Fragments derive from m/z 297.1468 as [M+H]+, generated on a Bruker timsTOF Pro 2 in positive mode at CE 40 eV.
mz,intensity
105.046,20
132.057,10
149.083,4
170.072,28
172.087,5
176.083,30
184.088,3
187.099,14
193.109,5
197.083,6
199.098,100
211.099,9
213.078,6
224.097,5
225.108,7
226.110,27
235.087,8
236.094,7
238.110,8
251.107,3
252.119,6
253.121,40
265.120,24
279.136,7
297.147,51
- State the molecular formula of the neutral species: C15H16N6O
- Proposed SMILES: Cc1cc(Nc2cnn(CCO)c2)nc(-c2ccccn2)n1
